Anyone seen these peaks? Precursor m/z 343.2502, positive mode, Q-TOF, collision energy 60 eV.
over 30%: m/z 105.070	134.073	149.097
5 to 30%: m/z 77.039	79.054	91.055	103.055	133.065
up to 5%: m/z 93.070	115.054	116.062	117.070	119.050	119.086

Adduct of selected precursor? [M+H]+. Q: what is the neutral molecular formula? C20H30N4O. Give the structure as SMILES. Cc1nc(C)n(CC2CCCN(Cc3cc(C)c(OC)c(C)c3)C2)n1. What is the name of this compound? 3-[(3,5-dimethyl-1H-1,2,4-triazol-1-yl)methyl]-1-[(4-methoxy-3,5-dimethylphenyl)methyl]piperidine.
